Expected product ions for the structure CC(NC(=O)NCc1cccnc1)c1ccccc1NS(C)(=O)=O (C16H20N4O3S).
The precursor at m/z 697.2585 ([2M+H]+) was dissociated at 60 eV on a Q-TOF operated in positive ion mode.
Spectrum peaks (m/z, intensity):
strong (>30%): 119.074 [C8H9N+] 152.082 [C7H10N3O+] 198.058 [C9H12NO2S+]
medium (5-30%): 135.056 [C7H7N2O+]
weak (<5%): 92.050 [C6H6N+] 134.097 135.093 [C8H11N2+] 147.056 [C8H7N2O+]
